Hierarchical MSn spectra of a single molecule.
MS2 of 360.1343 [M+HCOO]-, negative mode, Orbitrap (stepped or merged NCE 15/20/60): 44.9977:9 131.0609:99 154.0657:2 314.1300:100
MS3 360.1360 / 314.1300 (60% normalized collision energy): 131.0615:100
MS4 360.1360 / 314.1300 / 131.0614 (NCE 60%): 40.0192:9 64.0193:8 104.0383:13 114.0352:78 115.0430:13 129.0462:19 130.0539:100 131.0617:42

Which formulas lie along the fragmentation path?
C21H18N3O3-, minus CH2O2 gives C20H16N3O-, minus C12H9NO gives C8H7N2-
{"formula": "C20H17N3O", "smiles": "O=C(CCc1ccc2ccccc2n1)Nc1cccc2cc[nH]c12"}
